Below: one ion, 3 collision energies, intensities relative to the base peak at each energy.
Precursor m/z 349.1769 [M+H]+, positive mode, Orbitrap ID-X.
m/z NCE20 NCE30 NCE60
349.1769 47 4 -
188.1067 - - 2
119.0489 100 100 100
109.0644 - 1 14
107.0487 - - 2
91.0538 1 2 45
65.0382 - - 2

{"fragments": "119.0489 C8H7O+; 91.0538 C7H7+", "formula": "C19H20N6O", "smiles": "Cc1ccccc1C(=O)N1CCN(c2cc(-n3cccn3)ncn2)CC1"}
